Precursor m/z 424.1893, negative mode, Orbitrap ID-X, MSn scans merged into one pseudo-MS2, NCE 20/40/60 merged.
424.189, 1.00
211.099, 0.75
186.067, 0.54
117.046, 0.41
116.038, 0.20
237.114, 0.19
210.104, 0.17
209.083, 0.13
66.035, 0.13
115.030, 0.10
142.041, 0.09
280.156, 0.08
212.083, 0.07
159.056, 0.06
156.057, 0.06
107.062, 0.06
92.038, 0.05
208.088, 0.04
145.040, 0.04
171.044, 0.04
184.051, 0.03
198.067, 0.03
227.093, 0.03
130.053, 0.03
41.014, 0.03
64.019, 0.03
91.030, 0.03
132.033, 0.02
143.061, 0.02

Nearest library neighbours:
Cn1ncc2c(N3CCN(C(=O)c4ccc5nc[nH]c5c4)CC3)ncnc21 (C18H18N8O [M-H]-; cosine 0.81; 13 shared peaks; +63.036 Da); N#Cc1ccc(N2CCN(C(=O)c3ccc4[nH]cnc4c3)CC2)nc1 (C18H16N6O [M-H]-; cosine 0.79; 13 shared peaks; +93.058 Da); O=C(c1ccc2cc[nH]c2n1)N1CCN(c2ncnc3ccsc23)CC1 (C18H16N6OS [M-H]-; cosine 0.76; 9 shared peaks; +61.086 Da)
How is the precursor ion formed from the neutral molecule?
[M-H]-
Identify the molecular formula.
C24H23N7O
Looking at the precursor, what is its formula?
C24H22N7O-
Peak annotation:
237.114 C14H13N4-; 211.099 C12H11N4-; 210.104 C13H12N3-; 209.083 C12H9N4-; 186.067 C10H8N3O-; 117.046 C7H5N2-; 116.038 C7H4N2-; 66.035 C4H4N-
In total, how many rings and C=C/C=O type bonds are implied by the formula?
17
2D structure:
O=C(c1ccc2nc[nH]c2c1)N1CCN(c2nc(-c3ccccn3)nc3c2CCC3)CC1
